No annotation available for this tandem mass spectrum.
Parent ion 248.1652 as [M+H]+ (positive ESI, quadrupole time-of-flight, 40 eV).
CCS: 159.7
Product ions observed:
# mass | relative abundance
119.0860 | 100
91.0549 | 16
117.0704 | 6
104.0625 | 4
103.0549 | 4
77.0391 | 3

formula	C15H21NO2
smiles	Cc1ccc(CN2CCC(C(=O)O)CC2)cc1C
